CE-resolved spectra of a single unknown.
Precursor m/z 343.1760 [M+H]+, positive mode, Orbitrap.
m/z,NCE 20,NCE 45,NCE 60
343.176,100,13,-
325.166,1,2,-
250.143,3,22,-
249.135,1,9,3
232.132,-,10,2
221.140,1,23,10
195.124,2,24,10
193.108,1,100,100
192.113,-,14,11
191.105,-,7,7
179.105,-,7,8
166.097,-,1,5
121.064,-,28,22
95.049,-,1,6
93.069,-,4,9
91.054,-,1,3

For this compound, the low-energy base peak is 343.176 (C18H23N4O3+) and the high-energy base peak is 193.108 (C9H13N4O+).
{"fragments": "221.140 C11H17N4O+; 195.124 C9H15N4O+; 193.108 C9H13N4O+; 121.064 C8H9O+", "formula": "C18H22N4O3", "smiles": "CC(Oc1ccccc1)C(=O)NCc1nccc(N2CCOCC2)n1"}
